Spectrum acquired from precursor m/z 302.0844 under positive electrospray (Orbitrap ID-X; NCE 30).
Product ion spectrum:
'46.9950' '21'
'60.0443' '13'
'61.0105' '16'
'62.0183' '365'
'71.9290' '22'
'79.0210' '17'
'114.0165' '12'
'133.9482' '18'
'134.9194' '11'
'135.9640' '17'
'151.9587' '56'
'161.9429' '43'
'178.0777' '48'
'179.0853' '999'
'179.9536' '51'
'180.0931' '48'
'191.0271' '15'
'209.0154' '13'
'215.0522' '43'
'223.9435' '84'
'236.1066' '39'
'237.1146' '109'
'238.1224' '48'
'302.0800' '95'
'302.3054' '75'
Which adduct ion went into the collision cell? [M+H]+. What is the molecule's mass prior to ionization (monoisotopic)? 301.0773. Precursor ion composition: C16H16NO3S+. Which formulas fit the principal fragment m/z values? 238.1224 C16H16NO+; 237.1146 C16H15NO+; 180.0931 C14H12+; 179.0853 C14H11+; 178.0777 C14H10+. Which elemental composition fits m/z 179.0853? C14H11+. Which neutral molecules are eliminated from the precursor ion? O2S (sulfur dioxide) to 238.1224. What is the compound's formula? C16H15NO3S. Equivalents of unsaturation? 10. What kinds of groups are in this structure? amide, benzene ring. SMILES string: C1c2ccccc2-c2ccccc2C(C(=O)NC)S1(=O)=O.
